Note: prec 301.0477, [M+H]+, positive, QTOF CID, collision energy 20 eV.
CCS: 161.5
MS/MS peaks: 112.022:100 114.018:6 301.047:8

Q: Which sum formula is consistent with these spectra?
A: C12H13FN2O2S2
Q: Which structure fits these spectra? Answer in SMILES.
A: c1(S(=O)(=O)NC(C)c2nccs2)cc(F)ccc1C
